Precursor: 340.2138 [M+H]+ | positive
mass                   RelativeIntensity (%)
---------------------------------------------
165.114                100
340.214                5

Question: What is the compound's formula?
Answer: C19H25N5O
Question: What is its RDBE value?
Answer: 10
Question: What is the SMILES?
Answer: Cc1ccccc1CC(C)NC(=O)N1CCN(c2cnccn2)CC1
Question: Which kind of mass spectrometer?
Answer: Orbitrap ID-X
Question: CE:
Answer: 15% (normalized)
